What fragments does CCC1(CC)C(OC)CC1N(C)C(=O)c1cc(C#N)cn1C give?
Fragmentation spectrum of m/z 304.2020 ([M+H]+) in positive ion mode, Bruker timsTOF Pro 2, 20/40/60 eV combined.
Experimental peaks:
tall at m/z 109.102 [C8H13+] / 133.041 [C7H5N2O+].
medium at m/z 67.055 [C5H7+] / 71.050 [C4H7O+] / 78.034 [C5H4N+] / 81.070 [C6H9+] / 99.081 [C6H11O+] / 105.045 [C6H5N2+] / 141.129 [C9H17O+] / 272.176 [C16H22N3O+] / 304.203 [C17H26N3O2+].
short at m/z 79.055 [C6H7+] / 119.061 [C7H7N2+] / 164.083 [C8H10N3O+] / 174.067 [C9H8N3O+] / 176.084 [C9H10N3O+] / 215.156 [C14H19N2+].
CCS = 176.9
